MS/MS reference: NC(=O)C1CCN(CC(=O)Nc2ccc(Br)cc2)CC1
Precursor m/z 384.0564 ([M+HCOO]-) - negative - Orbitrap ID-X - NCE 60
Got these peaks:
HIGH [above 30% of base peak]:
78.919 [Br-]	169.961 [C6H5BrN-]	44.998
MID [5-30%]:
41.998 [CNO-]	139.088 [C7H11N2O-]
LOW [below 5%]:
226.983 [C8H8BrN2O-]
